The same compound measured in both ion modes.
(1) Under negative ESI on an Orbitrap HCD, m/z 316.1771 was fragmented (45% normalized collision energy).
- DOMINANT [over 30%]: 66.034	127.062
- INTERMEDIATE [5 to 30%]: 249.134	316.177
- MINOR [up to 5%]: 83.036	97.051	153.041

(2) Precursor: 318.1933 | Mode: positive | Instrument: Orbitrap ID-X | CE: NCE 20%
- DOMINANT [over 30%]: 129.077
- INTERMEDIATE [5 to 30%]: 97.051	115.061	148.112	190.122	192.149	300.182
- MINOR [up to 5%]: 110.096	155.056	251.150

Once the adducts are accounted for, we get 317.1844 from 316.1771 as [M-H]-; 317.1860 from 318.1933 as [M+H]+.
Question: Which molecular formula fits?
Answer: C16H23N5O2
Question: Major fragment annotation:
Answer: from the [M+H]+ precursor, 190.122 C12H16NO+, 148.112 C10H14N+, 129.077 C4H9N4O+, 115.061 C3H7N4O+, 97.051 C3H5N4+
Question: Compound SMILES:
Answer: COCc1nc(NC(=O)CC2(n3cccc3)CCCCC2)n[nH]1
